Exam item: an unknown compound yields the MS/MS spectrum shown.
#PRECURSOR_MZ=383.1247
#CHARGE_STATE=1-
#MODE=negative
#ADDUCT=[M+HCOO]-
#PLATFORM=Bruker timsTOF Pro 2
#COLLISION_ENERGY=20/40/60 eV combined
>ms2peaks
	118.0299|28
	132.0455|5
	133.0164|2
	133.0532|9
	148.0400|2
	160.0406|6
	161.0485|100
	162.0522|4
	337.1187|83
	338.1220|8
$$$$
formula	C19H18N2O4
smiles	N#Cc1ccc(OCC(O)COc2ccc3c(c2)CCC(=O)N3)cc1
